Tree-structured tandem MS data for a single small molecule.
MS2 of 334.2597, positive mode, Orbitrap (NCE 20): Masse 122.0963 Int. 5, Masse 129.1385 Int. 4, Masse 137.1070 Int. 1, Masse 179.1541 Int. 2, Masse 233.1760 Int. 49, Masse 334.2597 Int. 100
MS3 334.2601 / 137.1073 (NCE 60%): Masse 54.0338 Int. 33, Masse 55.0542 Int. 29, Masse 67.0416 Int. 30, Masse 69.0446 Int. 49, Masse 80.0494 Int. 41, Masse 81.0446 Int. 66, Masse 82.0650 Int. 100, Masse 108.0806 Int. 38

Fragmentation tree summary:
C18H32N5O+, minus C10H19N3O gives C8H13N2+
ADDUCT: [M+H]+
FORMULA: C18H31N5O
SMILES: c1c(CN2CCC(NC3CCOCC3)CC2)nnn1C1CCCC1
